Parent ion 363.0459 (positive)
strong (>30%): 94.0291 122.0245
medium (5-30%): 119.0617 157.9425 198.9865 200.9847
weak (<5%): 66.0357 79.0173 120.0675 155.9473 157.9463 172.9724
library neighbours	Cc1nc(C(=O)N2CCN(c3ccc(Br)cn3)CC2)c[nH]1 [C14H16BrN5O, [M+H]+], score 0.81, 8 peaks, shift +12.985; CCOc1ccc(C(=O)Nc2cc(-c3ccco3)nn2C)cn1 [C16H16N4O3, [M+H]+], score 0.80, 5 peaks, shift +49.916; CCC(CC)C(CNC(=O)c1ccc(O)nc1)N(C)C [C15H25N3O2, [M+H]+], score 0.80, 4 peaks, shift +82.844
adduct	[M+H]+
formula	C15H15BrN4O2
precursor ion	C15H16BrN4O2+
fragments	198.9865 C7H8BrN2+, 122.0245 C6H4NO2+, 120.0675 C7H8N2+, 119.0617 C7H7N2+, 94.0291 C5H4NO+, 79.0173 C5H3O+, 66.0357 C4H4N+
smiles	O=C(c1ccc(O)nc1)N1CCN(c2ccc(Br)cn2)CC1
instrument	Bruker timsTOF Pro 2
collision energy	60 eV
ccs	172.2
